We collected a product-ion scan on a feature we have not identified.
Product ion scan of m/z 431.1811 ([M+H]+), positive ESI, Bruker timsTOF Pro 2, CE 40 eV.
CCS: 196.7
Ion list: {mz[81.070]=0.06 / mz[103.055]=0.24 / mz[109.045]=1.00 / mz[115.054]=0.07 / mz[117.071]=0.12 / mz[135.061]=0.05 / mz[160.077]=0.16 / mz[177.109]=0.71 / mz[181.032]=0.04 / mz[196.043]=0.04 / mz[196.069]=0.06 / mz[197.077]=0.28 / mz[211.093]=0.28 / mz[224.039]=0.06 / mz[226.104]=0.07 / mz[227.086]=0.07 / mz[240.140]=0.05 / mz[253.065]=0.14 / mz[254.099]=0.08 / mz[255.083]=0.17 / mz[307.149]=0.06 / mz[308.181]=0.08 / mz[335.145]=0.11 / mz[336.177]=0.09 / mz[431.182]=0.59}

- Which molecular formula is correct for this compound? C23H27FN2O3S
- What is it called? 2-[1-(4-fluorophenyl)cyclohexanecarbonyl]-N-methyl-1,2,3,4-tetrahydroisoquinoline-5-sulfonamide
- Please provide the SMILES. CNS(=O)(=O)c1cccc2c1CCN(C(=O)C1(c3ccc(F)cc3)CCCCC1)C2
